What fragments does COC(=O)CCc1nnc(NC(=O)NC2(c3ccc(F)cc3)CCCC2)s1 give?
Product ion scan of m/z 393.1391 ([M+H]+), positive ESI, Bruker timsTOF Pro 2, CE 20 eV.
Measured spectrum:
+++, >30%: 393.1403 [C18H22FN4O3S+],188.0495,231.0552,156.0232
++, 5-30%: 163.0923 [C11H12F+],199.0290,190.0462
+, <5%: 214.0278 [C7H8N3O3S+],233.0512
Collision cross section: 193.7
